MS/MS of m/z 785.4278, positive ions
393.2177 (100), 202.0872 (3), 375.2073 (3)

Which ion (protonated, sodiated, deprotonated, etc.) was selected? [2M+H]+
From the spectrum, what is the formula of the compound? C24H28N2O3
Formula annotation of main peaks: 393.2177 C24H29N2O3+; 375.2073 C24H27N2O2+; 202.0872 C12H12NO2+
Double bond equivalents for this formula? 12
Which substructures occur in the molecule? amide, lactam, alcohol, benzene ring, piperidine
Q: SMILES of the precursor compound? O=C1CCCN1Cc1cccc(C(=O)N2CCC(c3ccccc3)C(CO)C2)c1
MS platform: Bruker timsTOF Pro 2
CE: 40 eV
Collision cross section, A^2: 269.6
